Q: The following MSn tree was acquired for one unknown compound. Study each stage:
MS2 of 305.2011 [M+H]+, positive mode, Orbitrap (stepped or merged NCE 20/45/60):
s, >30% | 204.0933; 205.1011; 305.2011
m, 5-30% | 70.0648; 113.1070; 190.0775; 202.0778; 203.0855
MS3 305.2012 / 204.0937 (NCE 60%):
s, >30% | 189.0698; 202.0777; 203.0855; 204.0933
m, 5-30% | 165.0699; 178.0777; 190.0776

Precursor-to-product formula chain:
C21H25N2+, minus C5H13N2 gives C16H12+
Q: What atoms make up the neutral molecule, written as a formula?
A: C21H24N2
Q: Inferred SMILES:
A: CN1CCN(CC2c3ccccc3C=Cc3ccccc32)CC1
